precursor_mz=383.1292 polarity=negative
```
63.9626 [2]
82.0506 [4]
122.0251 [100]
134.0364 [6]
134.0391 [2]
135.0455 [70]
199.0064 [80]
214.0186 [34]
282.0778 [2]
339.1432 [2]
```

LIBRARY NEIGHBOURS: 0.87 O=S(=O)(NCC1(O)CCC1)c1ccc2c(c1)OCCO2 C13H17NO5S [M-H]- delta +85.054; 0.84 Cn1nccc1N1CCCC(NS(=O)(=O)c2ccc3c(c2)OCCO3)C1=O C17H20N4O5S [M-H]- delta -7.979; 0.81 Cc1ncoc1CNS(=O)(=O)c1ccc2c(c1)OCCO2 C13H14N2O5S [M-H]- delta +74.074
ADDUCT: [M-H]-
FORMULA: C17H24N2O6S
FRAGMENTS: 214.0186 C8H8NO4S-, 199.0064 C8H7O4S-, 135.0455 C8H7O2-
SMILES: CCN(CC(=O)O)C1CCN(S(=O)(=O)c2ccc3c(c2)OCCO3)CC1
NAME: 2-{[1-(2,3-dihydro-1,4-benzodioxine-6-sulfonyl)piperidin-4-yl](ethyl)amino}acetic acid
INSTRUMENT: Bruker timsTOF Pro 2
COLLISION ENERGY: 60 eV
CCS: 180.5
